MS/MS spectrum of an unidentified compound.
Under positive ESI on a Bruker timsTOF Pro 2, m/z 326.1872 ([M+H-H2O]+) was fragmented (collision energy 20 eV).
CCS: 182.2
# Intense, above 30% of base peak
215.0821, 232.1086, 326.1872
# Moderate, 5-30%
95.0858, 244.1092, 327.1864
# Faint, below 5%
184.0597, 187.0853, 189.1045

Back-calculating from [M+H-H2O]+, 326.1872 + 17.0033 yields a neutral mass of 343.1905 Da.
Note: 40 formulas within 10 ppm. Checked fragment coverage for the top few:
C12H25N9OS +0.6 ppm, 95%
C19H25N3O3 +2.6 ppm, 95%
C11H29N5O5S +4.5 ppm, 95%
C13H26N7O2P +5.6 ppm, 95%
C14H25F4N3O2 +6.4 ppm, 95%
Equal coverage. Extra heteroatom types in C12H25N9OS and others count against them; C19H25N3O3 stands (+2.6 ppm, RDBE 9).
Assigned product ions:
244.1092 C13H14N3O2+, loss of C6H10
232.1086 C12H14N3O2+, loss of C7H10
215.0821 C12H11N2O2+, loss of C7H13N
95.0858 C7H11+, loss of C12H13N3O2
Fragments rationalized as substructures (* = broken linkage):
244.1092 *CNC(=O)c1cc(C)n(-c2ccc(OC)cc2)n1
232.1086 *NC(=O)c1cc(C)n(-c2ccc(OC)cc2)n1
215.0821 *C(=O)c1cc(C)n(-c2ccc(OC)cc2)n1
95.0858 *CC1(*)CCCC1C
Match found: C19H25N3O3 / COc1ccc(-n2nc(C(=O)NCC3(O)CCCC3C)cc2C)cc1
